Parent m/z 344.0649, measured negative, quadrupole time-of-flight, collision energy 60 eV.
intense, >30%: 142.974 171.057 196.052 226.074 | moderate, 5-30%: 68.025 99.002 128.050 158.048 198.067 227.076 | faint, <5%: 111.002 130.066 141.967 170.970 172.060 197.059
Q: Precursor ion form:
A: [M-H]-
Q: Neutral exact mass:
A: 345.0718
Q: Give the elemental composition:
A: C15H15N5OS2
Q: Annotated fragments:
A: 171.057 C10H7N2O-, 142.974 C4H3N2S2-, 68.025 C2H2N3-
Q: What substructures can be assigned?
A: amide, thioether, benzene ring, thiazole
Q: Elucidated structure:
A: c1(C(=O)Nc2nc(C)c(SC)s2)ccc(Cn2cncn2)cc1
Q: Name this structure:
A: N-[4-methyl-5-(methylsulfanyl)-1,3-thiazol-2-yl]-4-[(1H-1,2,4-triazol-1-yl)methyl]benzamide
